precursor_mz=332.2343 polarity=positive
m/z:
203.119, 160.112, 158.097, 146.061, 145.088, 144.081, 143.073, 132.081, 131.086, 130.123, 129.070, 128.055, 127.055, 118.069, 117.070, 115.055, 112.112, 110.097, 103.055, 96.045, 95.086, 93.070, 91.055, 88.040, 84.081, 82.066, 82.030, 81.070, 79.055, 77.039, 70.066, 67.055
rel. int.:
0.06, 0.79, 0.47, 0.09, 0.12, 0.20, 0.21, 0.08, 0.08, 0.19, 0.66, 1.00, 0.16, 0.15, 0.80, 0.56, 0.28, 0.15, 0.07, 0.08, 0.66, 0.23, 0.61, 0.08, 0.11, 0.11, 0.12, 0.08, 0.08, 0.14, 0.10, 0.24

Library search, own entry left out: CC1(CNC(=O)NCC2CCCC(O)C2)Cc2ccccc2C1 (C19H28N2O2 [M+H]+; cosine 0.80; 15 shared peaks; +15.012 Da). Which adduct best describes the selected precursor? [M+H]+. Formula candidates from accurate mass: C12H29N9S (+1.1 ppm), C17H34NO3P (-1.8 ppm), C19H29N3O2 (+3.2 ppm), C16H30F5N (-8.5 ppm); 13 CHNOPSFCl formulas within 10 ppm. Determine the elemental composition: C19H29N3O2. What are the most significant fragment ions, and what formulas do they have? 160.112 C11H14N+; 129.070 C10H9+; 117.070 C9H9+; 95.086 C7H11+; 91.055 C7H7+. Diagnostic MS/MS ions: 91.055 = benzyl/tropylium. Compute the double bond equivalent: 7. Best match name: 3-(hydroxymethyl)-5-methyl-N-(1-methyl-2-phenylpyrrolidin-3-yl)piperidine-1-carboxamide. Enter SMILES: CC1CC(CO)CN(C(=O)NC2CCN(C)C2c2ccccc2)C1. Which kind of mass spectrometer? Bruker timsTOF Pro 2. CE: 60 eV. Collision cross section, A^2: 185.9.
